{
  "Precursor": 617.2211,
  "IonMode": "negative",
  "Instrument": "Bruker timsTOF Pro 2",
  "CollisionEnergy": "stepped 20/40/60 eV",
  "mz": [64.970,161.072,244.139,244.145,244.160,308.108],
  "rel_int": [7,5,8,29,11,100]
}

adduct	[2M-H]-
neutral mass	309.1147
formula	C14H19N3O3S
groups	amide; sulfonamide; pyridine
smiles	O=C(c1cccnc1)N1CC(S(=O)(=O)NC2CCCC2)C1
